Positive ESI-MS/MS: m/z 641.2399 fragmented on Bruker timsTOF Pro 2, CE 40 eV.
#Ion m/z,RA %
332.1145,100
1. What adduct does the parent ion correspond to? [2M+Na]+
2. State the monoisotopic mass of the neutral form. 309.1259
3. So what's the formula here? C13H19N5O2S
